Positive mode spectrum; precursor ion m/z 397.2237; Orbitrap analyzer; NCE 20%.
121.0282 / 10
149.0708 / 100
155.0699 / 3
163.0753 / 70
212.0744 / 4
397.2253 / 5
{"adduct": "[M+H]+", "formula": "C22H28N4O3", "fragments": "163.0753 C10H11O2+; 149.0708 C8H9N2O+; 121.0282 C7H5O2+", "smiles": "CC(C)Oc1ccc(C(=O)N2CCN(C(=O)c3cnn4c3CCCC4)CC2)cc1"}
